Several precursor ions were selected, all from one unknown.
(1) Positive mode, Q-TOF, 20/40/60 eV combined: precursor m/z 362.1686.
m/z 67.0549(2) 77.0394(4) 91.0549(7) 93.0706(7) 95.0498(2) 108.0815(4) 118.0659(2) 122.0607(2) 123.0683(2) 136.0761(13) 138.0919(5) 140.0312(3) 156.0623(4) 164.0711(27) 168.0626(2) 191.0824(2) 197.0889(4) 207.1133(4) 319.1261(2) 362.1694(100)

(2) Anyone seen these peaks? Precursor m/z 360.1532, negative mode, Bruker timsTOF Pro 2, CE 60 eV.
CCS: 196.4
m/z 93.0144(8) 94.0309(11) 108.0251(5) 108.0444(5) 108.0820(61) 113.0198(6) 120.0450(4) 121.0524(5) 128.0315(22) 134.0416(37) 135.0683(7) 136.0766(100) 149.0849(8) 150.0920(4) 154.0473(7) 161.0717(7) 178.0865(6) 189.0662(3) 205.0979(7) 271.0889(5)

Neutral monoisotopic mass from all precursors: 361.1613 from 362.1686 as [M+H]+, 361.1605 from 360.1532 as [M-H]-.
Deduce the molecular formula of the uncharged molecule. C19H21F2N3O2. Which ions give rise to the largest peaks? from the [M-H]- precursor, 149.0849 C9H11NO-, 136.0766 C8H10NO-, 134.0416 C8H5FN-, 128.0315 C6H4F2N-, 108.0820 C7H10N-. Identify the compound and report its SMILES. CC(C)c1cc(C(=O)N2CCN(c3cc(F)ccc3F)CC2)cc(O)n1.
